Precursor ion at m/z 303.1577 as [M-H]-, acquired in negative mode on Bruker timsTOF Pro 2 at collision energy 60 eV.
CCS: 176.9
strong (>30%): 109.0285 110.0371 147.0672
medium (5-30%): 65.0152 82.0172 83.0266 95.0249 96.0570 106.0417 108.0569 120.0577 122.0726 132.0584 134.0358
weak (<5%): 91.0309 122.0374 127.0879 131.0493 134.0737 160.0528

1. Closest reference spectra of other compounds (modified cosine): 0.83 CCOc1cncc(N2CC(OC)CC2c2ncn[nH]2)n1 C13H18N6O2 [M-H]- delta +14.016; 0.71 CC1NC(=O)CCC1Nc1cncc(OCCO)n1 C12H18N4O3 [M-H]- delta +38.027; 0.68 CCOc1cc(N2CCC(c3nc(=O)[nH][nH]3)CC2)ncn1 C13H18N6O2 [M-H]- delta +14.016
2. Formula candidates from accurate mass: C14H20N6O2 (+0.7 ppm), C14H28N2OS2 (+2.2 ppm), C12H25N4O3P (-4.8 ppm), C8H22F2N6O4 (-6.8 ppm), C22H21F (+7.4 ppm); 23 CHNOPSFCl formulas within 10 ppm
3. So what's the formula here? C14H20N6O2
4. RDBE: 8
5. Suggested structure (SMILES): CCOc1cncc(N2CC(OC)CC2c2nc(C)n[nH]2)n1
